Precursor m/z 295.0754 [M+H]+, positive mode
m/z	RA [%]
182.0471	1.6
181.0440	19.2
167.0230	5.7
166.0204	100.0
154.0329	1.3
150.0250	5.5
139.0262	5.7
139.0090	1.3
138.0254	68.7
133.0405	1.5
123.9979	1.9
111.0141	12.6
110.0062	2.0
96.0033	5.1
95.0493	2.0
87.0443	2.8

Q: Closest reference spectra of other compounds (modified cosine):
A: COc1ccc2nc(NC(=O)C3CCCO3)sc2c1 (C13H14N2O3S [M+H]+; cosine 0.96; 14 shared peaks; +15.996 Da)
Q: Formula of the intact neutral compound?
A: C13H14N2O4S
Q: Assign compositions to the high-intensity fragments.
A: 181.0440 C8H9N2OS+, 166.0204 C7H6N2OS+, 138.0254 C6H6N2S+
Q: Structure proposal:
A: COc1ccc2nc(NC(=O)CCCC(=O)O)sc2c1
Q: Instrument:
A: Bruker timsTOF Pro 2
Q: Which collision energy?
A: 60 eV
Q: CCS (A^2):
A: 164.2
